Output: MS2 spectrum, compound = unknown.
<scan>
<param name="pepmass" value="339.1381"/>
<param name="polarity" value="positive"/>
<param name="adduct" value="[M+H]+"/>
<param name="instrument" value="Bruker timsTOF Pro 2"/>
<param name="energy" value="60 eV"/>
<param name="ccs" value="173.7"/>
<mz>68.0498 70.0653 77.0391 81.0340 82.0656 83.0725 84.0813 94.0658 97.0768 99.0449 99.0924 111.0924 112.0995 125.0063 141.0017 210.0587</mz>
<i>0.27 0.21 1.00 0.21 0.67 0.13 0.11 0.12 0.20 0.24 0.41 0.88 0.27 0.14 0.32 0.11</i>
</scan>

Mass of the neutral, [M+H]+ basis: 339.1381 - 1.0073 = 338.1308 Da
Mass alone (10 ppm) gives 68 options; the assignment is C16H22N2O4S, error +2.4 ppm, RDBE 7.
Assign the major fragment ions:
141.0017 C6H5O2S+, loss of C10H18N2O2
111.0924 C6H11N2+, loss of C10H12O4S
99.0924 C5H11N2+, loss of C11H12O4S
82.0656 C5H8N+, loss of C11H15NO4S
77.0391 C6H5+, loss of C10H18N2O4S; phenyl
Observed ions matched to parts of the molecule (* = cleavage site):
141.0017 *S(=O)(=O)c1ccccc1
111.0924 *CN1CCCN(*)CC1
99.0924 *N1CCCN(*)CC1
77.0391 *c1ccccc1
Everything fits 1-{[4-(benzenesulfonyl)-1,4-diazepan-1-yl]methyl}cyclopropane-1-carboxylic acid, C16H22N2O4S, SMILES O=C(O)C1(CN2CCCN(S(=O)(=O)c3ccccc3)CC2)CC1.
